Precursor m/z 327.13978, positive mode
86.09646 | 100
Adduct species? [M+H]+. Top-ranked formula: C16H18N6S. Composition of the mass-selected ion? C16H19N6S+. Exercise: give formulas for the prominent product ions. 86.09646 C5H12N+. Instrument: Orbitrap ID-X. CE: NCE 30%.
